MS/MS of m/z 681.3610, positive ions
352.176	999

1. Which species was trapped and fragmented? [2M+Na]+
2. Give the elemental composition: C17H23N5O2
3. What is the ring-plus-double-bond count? 9
4. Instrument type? Bruker timsTOF Pro 2
5. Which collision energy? 40 eV
6. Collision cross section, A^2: 267.0
